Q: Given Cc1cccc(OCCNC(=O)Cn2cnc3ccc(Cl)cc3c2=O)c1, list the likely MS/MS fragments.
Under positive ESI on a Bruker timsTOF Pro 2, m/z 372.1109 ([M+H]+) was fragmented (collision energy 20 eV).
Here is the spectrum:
152.1069 0.036
193.0170 0.125
221.0115 1.000
264.0538 0.124
372.1112 0.203
